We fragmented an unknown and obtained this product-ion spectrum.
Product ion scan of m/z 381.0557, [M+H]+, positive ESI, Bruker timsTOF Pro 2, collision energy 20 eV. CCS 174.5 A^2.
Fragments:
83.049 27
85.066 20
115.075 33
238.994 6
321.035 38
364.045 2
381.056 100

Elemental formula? C15H17BrN4O3
SMILES: COC(C(=O)Nc1cc(Br)ccc1-n1cncn1)C1CCOC1
